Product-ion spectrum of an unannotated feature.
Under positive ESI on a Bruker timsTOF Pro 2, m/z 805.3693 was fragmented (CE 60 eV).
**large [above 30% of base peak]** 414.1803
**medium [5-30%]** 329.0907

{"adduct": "[2M+Na]+", "formula": "C23H25N3O3", "smiles": "O=C(Nc1ccccc1C(=O)NC1CCCC1)c1cccc(N2CCCC2=O)c1", "name": "N-[2-(cyclopentylcarbamoyl)phenyl]-3-(2-oxopyrrolidin-1-yl)benzamide"}
